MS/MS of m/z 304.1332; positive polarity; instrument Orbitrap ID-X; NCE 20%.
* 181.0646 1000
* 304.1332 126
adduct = [M+H-H2O]+
formula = C20H19NO3
fragments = 181.0646 C13H9O+
groups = amide, alcohol, benzene ring, furan
smiles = CC(O)(CNC(=O)c1ccc(-c2ccccc2)cc1)c1ccco1
